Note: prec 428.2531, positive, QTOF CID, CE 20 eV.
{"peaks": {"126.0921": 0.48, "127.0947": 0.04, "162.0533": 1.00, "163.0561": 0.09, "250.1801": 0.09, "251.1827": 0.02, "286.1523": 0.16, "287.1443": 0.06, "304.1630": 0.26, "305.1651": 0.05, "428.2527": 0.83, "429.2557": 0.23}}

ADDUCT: [M+H]+
CANDIDATE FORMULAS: C22H32F3N3O2 (+2.7 ppm), C24H39ClFNS (-4.1 ppm), C17H39ClN5O3P (-4.9 ppm), C20H34FN5O2S (+9.6 ppm); 71 CHNOPSFCl formulas within 10 ppm
FORMULA: C22H32F3N3O2
FRAGMENTS: 304.1630 C14H21F3N3O+, 162.0533 C7H7F3N+, 126.0921 C7H12NO+
RDBE: 7
GROUPS: amide, trifluoromethyl
SMILES: Cn1ccc(C(NC(=O)C2CCC(NC(=O)CC3CCCCC3)CC2)C(F)(F)F)c1
